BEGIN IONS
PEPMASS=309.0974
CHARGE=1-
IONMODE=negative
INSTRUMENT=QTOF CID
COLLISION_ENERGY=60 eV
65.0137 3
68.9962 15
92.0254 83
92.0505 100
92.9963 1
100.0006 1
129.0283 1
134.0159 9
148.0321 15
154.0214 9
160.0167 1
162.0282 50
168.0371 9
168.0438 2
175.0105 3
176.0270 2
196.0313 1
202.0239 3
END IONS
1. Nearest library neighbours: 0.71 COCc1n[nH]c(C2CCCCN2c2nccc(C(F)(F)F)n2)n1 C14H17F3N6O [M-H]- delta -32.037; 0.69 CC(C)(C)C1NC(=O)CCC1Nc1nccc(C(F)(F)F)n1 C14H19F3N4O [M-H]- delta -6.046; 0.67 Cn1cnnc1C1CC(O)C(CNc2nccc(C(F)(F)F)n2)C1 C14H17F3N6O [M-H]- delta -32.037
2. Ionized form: [M-H]-
3. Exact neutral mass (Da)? 310.1041
4. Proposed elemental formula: C14H13F3N4O
5. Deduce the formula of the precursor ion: C14H12F3N4O-
6. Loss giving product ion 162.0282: C9H9NO
7. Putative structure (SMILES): C(=O)(Nc1ccccc1)C(C)Nc1nccc(C(F)(F)F)n1
